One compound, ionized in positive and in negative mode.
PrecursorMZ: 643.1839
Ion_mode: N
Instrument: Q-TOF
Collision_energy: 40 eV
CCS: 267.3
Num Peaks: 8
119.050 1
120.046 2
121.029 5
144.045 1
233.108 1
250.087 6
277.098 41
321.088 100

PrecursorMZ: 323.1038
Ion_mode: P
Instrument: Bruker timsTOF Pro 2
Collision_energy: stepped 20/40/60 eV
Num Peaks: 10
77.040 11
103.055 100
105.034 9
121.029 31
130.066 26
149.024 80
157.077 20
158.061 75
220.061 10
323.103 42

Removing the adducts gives 322.0956 from 643.1839 as [2M-H]-, 322.0965 from 323.1038 as [M+H]+.
Based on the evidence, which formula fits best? C18H14N2O4. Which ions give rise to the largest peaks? from the [2M-H]- precursor, 321.088 C18H13N2O4-, 277.098 C17H13N2O2-, 121.029 C7H5O2-. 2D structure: O=C(O)c1cccc(C(=O)NCc2coc(-c3ccccc3)n2)c1.
